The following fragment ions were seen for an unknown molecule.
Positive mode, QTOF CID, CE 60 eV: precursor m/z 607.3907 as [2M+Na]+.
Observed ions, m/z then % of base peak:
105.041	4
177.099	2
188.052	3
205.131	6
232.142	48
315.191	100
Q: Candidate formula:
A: C14H24N6O
Q: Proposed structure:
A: CCC1(CNC(=O)NCc2nnnn2C2CC2)CCCC1
